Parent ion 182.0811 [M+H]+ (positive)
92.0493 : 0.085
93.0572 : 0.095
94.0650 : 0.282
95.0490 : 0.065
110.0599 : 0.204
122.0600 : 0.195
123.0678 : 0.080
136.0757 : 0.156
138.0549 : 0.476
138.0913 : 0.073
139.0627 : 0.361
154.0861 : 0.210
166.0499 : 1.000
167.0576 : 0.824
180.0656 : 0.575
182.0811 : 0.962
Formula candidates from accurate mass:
C9H11NO3 (-0.4 ppm), C7H13F2NS (+0.8 ppm), C4H12ClN5O (+4.3 ppm)
MolecularFormula:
C9H11NO3
Proposed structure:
CCc1cc(C(=O)O)cn(C)c1=O
Instrument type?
Orbitrap ID-X
CE:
NCE 45
